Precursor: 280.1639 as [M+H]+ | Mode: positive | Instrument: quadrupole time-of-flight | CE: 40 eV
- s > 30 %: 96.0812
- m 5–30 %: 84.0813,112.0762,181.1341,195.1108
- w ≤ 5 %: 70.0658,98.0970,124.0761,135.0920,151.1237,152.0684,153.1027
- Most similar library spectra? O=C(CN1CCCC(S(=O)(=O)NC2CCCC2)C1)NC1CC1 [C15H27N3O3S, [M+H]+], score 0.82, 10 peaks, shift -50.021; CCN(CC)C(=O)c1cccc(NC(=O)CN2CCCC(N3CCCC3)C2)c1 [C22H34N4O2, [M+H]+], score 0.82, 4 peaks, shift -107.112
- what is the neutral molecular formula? C12H20F3N3O
- Key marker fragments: 84.0813 = tetrahydropyridinium (piperidine type)
- Can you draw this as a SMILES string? O=C(CN1CCCC(NCC(F)(F)F)C1)NC1CC1
